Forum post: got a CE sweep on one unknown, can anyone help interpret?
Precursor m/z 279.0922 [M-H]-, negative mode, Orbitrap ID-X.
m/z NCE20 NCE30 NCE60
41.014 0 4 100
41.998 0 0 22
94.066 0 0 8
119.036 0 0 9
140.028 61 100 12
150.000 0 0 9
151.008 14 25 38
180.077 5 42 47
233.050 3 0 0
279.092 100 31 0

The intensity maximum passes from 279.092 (C12H15N4O2S-) at low energy to 41.014 (CHN2-) at high energy.
Question: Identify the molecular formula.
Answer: C12H16N4O2S
Question: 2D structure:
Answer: O=C(Nc1nc(C2CC2)ns1)N1CCC2(O)CC2C1
